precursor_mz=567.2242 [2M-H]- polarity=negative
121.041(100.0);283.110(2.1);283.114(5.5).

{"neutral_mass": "284.1161", "formula": "C16H16N2O3", "smiles": "CC(C(=O)O)C(NC(=O)c1ccncc1)c1ccccc1", "instrument": "Bruker timsTOF Pro 2", "collision_energy": "60 eV", "ccs": "230.5"}
